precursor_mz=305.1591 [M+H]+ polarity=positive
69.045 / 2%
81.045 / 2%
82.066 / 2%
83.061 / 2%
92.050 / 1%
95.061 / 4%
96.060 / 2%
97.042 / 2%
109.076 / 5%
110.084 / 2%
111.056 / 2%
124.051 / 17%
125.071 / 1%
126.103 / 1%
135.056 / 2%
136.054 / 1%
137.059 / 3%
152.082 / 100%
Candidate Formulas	C13H19F3N4O (+2.4 ppm), C10H23F3N4OS (-8.7 ppm), C12H21FN4O4 (-9.4 ppm); 23 CHNOPSFCl formulas within 10 ppm
Formula	C13H19F3N4O
Smiles	CCc1nn(C)cc1NC(=O)NC(C)(C1CC1)C(F)(F)F
Instrument	Bruker timsTOF Pro 2
Collision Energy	40 eV
Ccs	173.0
